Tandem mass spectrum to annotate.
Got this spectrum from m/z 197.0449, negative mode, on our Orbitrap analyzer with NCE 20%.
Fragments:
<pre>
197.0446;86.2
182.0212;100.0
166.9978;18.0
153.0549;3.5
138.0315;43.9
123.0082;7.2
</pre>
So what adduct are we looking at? [M-H]-
Monoisotopic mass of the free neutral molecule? 198.0528
Precursor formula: C9H9O5-
Note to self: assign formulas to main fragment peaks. 182.0212 C8H6O5-, 166.9978 C7H3O5-, 138.0315 C7H6O3-
Peak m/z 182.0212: C8H6O5-
Molecular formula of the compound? C9H10O5
List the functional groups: carboxylic acid, phenol, methoxy, benzene ring
Compound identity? 2-Hydroxy-3,4-dimethoxybenzoic acid
Annotation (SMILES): C(=O)(O)c1ccc(OC)c(OC)c1O
